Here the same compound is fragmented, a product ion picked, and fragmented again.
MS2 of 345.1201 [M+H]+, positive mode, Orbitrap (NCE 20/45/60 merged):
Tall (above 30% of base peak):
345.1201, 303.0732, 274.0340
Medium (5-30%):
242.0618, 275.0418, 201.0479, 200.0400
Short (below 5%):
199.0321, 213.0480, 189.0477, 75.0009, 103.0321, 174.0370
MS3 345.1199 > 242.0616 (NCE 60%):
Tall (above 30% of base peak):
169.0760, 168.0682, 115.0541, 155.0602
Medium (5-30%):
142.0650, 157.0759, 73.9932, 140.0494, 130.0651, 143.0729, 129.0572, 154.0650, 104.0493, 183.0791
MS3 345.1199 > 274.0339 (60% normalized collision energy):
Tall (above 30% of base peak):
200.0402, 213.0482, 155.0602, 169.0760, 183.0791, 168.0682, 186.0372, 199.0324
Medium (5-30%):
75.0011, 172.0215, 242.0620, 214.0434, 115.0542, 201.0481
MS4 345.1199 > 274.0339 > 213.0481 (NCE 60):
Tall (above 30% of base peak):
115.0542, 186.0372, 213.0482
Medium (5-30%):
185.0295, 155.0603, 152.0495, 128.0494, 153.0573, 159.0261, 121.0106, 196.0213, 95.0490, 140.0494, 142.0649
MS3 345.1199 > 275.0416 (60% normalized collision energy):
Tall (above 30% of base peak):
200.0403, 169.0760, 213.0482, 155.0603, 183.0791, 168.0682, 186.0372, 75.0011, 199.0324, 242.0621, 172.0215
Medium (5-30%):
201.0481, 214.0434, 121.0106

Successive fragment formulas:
C17H21N4S2+ -(C5H11S)-> C12H10N4S+
C17H21N4S2+ -(C5H11)-> C12H10N4S2+
C17H21N4S2+ -(C5H10)-> C12H11N4S2+
Formula	C17H20N4S2
Smiles	c1(N)sc(-c2ccccc2)cc1-c1nnc(SC(C)C)n1CC
